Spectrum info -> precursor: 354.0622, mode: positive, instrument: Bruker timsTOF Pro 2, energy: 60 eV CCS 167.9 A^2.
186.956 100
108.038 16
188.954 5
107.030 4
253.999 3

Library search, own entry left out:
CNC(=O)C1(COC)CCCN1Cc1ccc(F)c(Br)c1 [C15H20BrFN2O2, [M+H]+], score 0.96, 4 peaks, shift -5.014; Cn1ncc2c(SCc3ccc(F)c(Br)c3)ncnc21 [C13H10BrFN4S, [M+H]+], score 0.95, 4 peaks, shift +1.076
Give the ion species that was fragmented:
[M+H]+
Q: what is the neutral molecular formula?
C15H17BrFN3O
Known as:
2-[(4R)-1-[(3-bromo-5-fluorophenyl)methyl]-4-methoxypyrrolidin-2-yl]-1H-imidazole
Candidate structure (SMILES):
COC1CC(c2ncc[nH]2)N(Cc2cc(F)cc(Br)c2)C1
